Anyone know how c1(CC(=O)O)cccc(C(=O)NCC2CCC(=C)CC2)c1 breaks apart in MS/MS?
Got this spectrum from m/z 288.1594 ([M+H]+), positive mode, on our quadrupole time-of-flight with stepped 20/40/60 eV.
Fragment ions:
30-100%: 163.040 [C9H7O3+] | 5-30%: 77.039 [C6H5+], 79.055 [C6H7+], 89.039 [C7H5+], 135.045 [C8H7O2+], 288.160 [C17H22NO3+] | 0-5%: 107.050 [C7H7O+], 109.102 [C8H13+], 134.060 [C8H8NO+], 180.066 [C9H10NO3+]
